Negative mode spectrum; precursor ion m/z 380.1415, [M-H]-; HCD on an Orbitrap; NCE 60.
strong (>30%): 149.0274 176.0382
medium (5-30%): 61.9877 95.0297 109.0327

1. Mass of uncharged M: 381.1489
2. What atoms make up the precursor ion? C21H19FN3O3-
3. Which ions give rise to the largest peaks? 95.0297 C6H4F-
4. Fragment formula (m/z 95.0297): C6H4F-
5. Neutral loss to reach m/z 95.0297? C15H15N3O3
6. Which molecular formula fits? C21H20FN3O3
7. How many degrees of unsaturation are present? 13
8. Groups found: amide, ketone, benzene ring, pyrazole, aryl fluoride
9. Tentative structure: CCCOc1cn(-c2ccc(F)cc2)nc1C(=O)Nc1cccc(C(C)=O)c1
